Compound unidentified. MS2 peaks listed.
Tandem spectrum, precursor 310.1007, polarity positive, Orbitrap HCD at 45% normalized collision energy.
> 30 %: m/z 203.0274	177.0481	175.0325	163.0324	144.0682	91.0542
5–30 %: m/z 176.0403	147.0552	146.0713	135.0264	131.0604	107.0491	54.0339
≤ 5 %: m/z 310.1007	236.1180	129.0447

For [M+H]+ the neutral molecule weighs 310.1007 - 1.0073 = 309.0934.
Neutral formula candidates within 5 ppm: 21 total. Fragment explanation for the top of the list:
C17H15N3OS -0.5 ppm, 100%
C14H16FN3O2S -4.2 ppm, 99%
C10H12FN9S +4.5 ppm, 88%
On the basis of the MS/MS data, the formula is C17H15N3OS (-0.5 ppm; 12 rings and double bonds).
So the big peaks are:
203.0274 C10H7N2OS+, loss of C7H9N
177.0481 C9H9N2S+, loss of C8H7NO
176.0403 C9H8N2S+, loss of C8H8NO
175.0325 C9H7N2S+, loss of C8H9NO
163.0324 C8H7N2S+, loss of C9H9NO
131.0604 C8H7N2+, loss of C9H9NOS
129.0447 C8H5N2+, loss of C9H11NOS
91.0542 C7H7+, loss of C10H9N3OS; benzyl/tropylium
54.0339 C3H4N+, loss of C14H12N2OS
Interpreted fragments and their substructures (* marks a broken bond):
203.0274 *C(=O)CSc1ncnc2ccccc12
177.0481 *CSc1ncnc2ccccc12
176.0403 *CSc1ncnc2ccccc12
175.0325 *CSc1ncnc2ccccc12
Our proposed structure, O=C(CSc1ncnc2ccccc12)NCc1ccccc1, matches the formula C17H15N3OS.
